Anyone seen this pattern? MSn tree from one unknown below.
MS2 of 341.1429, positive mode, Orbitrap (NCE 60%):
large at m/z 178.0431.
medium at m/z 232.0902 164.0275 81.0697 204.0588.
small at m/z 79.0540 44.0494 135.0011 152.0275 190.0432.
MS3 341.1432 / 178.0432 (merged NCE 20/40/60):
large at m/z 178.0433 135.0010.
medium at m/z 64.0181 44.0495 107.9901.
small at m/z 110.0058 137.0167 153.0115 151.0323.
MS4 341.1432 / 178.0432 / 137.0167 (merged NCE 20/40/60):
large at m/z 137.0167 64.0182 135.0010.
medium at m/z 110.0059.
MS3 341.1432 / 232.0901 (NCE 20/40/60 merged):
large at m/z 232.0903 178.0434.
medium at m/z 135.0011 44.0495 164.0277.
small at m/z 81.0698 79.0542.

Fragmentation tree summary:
C18H21N4OS+, minus C10H13NO gives C8H8N3S+, minus C2H3N gives C6H5N2S+
C18H21N4OS+, minus C6H7NO gives C12H14N3S+
adduct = [M+H]+
formula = C18H20N4OS
smiles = Cc1cccc(OCC2CCCN(c3ncnc4ccsc34)C2)n1
